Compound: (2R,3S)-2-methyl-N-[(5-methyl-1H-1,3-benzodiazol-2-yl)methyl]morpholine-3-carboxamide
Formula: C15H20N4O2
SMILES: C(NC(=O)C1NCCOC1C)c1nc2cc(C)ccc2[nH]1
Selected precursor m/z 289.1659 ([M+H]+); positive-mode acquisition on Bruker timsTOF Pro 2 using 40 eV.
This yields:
82.066 5
100.077 34
118.066 4
133.077 3
145.077 100
160.088 9
162.103 2
